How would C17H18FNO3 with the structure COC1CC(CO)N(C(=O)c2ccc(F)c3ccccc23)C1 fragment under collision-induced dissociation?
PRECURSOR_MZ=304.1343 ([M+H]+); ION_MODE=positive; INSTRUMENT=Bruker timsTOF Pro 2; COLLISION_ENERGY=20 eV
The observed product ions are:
strong (>30%): 173.040
medium (5-30%): 114.092 304.135
Ion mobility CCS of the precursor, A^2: 166.8
